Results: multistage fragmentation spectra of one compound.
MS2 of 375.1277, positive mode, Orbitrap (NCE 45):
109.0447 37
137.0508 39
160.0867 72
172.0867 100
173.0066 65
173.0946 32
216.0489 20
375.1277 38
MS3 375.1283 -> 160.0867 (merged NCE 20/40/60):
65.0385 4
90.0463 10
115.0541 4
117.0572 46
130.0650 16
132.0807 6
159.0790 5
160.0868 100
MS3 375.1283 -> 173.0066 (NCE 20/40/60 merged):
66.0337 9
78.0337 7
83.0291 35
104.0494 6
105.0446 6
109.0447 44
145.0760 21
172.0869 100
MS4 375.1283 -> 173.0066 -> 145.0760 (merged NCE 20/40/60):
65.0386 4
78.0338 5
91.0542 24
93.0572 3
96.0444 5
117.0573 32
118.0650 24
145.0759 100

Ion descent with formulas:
C18H20FN4O2S+ -(C9H10FNO2S)-> C9H10N3+
C18H20FN4O2S+ -(C11H14N4)-> C7H6FO2S+
Q: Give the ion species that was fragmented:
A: [M+H]+
Q: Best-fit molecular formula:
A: C18H19FN4O2S
Q: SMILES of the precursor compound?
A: Cc1cc(F)ccc1S(=O)(=O)NCCn1nc(-c2cccnc2)cc1C
